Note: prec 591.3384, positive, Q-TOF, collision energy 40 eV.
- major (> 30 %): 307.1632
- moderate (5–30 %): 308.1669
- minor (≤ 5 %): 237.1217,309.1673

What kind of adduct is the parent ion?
[2M+Na]+
Elemental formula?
C14H24N2O4
Best-matching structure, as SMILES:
COCCN1CCCN(C(=O)CC2(O)CCC2)CC1=O
